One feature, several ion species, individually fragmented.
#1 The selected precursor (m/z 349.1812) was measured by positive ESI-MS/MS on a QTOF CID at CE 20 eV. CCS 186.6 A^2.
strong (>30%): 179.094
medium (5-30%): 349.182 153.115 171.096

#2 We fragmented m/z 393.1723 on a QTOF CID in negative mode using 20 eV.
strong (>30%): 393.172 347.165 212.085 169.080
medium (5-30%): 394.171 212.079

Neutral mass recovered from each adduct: 348.1739 from 349.1812 as [M+H]+, 348.1741 from 393.1723 as [M+HCOO]-.
Formula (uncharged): C16H24N6OS. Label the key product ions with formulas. from the [M+H]+ precursor, 179.094 C8H11N4O+, 171.096 C8H15N2S+, 153.115 C7H13N4+. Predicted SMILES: CC(C)(C)c1nc(CNC(=O)NCCc2nnc3n2CCC3)cs1. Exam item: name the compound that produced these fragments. 3-[(2-tert-butyl-1,3-thiazol-4-yl)methyl]-1-(2-{5H,6H,7H-pyrrolo[2,1-c][1,2,4]triazol-3-yl}ethyl)urea.
